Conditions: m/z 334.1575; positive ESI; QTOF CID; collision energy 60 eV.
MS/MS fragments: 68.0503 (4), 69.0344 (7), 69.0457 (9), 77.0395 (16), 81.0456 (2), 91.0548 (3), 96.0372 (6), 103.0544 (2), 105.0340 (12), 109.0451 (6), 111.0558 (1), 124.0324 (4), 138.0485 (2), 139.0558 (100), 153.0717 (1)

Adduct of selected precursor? [M+H]+
Candidate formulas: C15H25FNO4P (-0.9 ppm), C9H22ClF2N7O2 (+3.2 ppm), C17H20FN3O3 (+4.1 ppm), C14H21F6NO (-7.5 ppm); 46 CHNOPSFCl formulas within 10 ppm
Neutral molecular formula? C17H20FN3O3
Notable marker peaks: 109.0451 = fluorobenzyl; 91.0548 = benzyl/tropylium
Substructures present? amide, alcohol, methoxy, benzene ring, pyrazole, aryl fluoride
Proposed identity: 3-(3-fluoro-4-methoxyphenyl)-N-[(1S,2R,3R)-3-hydroxy-2-(1H-pyrazol-1-yl)cyclobutyl]propanamide
What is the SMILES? COc1ccc(CCC(=O)NC2CC(O)C2n2cccn2)cc1F
